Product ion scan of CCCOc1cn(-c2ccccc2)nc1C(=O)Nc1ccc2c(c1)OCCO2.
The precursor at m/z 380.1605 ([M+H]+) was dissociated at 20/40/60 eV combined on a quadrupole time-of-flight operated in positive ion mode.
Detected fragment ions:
strong (>30%): 229.0987 [C13H13N2O2+] 187.0518 [C10H7N2O2+]
medium (5-30%): 380.1618 [C21H22N3O4+] 104.0505 [C7H6N+] 201.1034 [C12H13N2O+] 77.0399 [C6H5+] 211.0879 [C13H11N2O+]
weak (<5%): 159.0568 [C9H7N2O+] 156.0816
Ion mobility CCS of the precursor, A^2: 197.9
